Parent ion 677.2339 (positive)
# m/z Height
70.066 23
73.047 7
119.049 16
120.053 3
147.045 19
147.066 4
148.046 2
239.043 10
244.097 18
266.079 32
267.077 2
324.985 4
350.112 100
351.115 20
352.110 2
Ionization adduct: [2M+Na]+. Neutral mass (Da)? 327.1219. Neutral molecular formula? C17H17N3O4. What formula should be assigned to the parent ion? C34H34N6NaO8+. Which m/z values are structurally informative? 70.066 = pyrrolinium (proline/pyrrolidine immonium). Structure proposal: Cc1nc(C2CCCN2C(=O)C2Cc3ccccc3C(=O)O2)no1. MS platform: Bruker timsTOF Pro 2. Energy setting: 60 eV. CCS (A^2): 241.2.
